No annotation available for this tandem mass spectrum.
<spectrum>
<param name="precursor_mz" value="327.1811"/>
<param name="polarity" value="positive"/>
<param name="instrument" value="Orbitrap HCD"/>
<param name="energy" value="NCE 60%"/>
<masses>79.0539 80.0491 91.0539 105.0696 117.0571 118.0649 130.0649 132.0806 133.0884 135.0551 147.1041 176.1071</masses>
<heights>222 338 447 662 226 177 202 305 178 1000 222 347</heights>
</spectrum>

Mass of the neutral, [M+H]+ basis: 327.1811 - 1.0073 = 326.1738 Da
Formula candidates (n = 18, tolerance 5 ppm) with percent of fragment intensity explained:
C13H23ClN8 +1.2 ppm, 77%
C18H22N4O2 -1.4 ppm, 100%
C11H19FN10O +3.3 ppm, 100%
C15H23FN4O3 -4.9 ppm, 100%
Tie-break: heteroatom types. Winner C18H22N4O2 (-1.4 ppm, RDBE 10); runner-up C11H19FN10O needs more element kinds.
My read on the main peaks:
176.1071 C11H14NO+, loss of C7H9N3O
147.1041 C10H13N+, loss of C8H10N3O2
135.0551 C7H7N2O+, loss of C11H16N2O
132.0806 C9H10N+, loss of C9H13N3O2
130.0649 C9H8N+, loss of C9H15N3O2
117.0571 C8H7N+, loss of C10H16N3O2
91.0539 C7H7+, loss of C11H16N4O2; benzyl/tropylium
80.0491 C5H6N+, loss of C13H17N3O2
79.0539 C6H7+, loss of C12H16N4O2
Which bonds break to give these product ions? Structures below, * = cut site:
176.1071 *Cc1cccc(N2CCOCC2)c1
135.0551 *C(=O)c1ccc(NC)nc1
91.0539 *Cc1cccc(*)c1
80.0491 *c1ccc(*)nc1
Candidate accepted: CNc1ccc(C(=O)NCc2cccc(N3CCOCC3)c2)cn1, C18H22N4O2.
